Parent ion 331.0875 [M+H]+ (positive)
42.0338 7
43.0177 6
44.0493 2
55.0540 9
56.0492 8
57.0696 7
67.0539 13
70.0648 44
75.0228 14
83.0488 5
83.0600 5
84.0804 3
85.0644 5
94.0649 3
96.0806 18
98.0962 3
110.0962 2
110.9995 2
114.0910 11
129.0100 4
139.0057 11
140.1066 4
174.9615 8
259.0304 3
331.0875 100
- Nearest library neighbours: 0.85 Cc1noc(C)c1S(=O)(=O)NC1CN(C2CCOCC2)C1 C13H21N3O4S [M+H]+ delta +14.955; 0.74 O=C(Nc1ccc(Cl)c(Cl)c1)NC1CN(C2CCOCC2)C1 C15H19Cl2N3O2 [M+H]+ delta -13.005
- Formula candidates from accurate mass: C14H19ClN2O3S (-0.8 ppm), C14H17Cl2FN4 (-3.7 ppm), C8H14F3N6O3P (-4.5 ppm); 41 CHNOPSFCl formulas within 5 ppm
- Best-fit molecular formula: C14H19ClN2O3S
- Assign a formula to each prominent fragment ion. 96.0806 C6H10N+; 75.0228 C6H3+; 70.0648 C4H8N+
- Anything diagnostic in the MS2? 57.0696 = butyl cation
- Connectivity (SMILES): O=S(=O)(NC1CN(C2CCOCC2)C1)c1ccccc1Cl
- Which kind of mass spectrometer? Orbitrap ID-X, MSn scans merged into one pseudo-MS2
- CE: merged NCE 20/40/45/60
